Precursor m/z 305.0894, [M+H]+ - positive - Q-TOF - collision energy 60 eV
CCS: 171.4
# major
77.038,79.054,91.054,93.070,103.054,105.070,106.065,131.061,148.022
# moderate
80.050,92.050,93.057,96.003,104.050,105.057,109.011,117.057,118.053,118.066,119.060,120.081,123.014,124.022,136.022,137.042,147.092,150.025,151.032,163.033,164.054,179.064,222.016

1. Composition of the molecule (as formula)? C14H16N4S2
2. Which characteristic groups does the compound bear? aniline nitrogen, nitrile, thioether, benzene ring
3. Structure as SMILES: CCc1ccc(Nc2nnc(SCCCC#N)s2)cc1
